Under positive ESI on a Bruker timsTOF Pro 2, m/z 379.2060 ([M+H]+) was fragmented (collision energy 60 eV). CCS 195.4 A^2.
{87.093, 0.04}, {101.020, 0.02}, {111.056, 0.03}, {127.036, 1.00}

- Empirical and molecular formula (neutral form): C18H24F2N6O
- Identify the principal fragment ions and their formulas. 111.056 C5H7N2O+, 87.093 C4H11N2+
- Write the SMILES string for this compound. CCC(c1ccc(F)cc1F)N1CCN(C(=O)c2cn(CCN)nn2)CC1
